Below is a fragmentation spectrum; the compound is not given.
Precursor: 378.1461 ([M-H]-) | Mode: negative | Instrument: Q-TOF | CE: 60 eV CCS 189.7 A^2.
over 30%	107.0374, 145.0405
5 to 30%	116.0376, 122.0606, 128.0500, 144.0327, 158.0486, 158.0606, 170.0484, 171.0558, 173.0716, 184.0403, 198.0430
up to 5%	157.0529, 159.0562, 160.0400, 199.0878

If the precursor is [M-H]-, then M = 378.1461 + 1.0073 = 379.1534 Da.
92 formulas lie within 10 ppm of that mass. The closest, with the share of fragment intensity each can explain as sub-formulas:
C21H21N3O4 +0.4 ppm, 100%
C14H21N9O2S -1.4 ppm, 100%
C18H22FN3O5 -2.6 ppm, 100%
C16H22ClN7O2 +2.7 ppm, 100%
Coverage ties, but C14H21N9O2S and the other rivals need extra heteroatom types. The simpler C21H21N3O4 is right (+0.4 ppm; RDBE 13).
Observed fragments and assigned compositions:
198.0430 C11H6N2O2-, loss of C10H14NO2
173.0716 C10H9N2O-, loss of C11H11NO3
171.0558 C10H7N2O-, loss of C11H13NO3
145.0405 C8H5N2O-, loss of C13H15NO3
144.0327 C8H4N2O-, loss of C13H16NO3
122.0606 C7H8NO-, loss of C14H12N2O3
107.0374 C6H5NO-, loss of C15H15N2O3
Pieces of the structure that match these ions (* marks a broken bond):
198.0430 *N1C(=O)c2ccccc2N2C(=O)CCC12*
122.0606 *Nc1cccc(OC)c1
107.0374 *Nc1cccc(O*)c1
Which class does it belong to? Organic acids and derivatives / Carboxylic acids and derivatives
Solution: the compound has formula C21H21N3O4 and SMILES COc1cccc(NC(=O)C23CCC(=O)N2c2ccccc2C(=O)N3CC)c1.
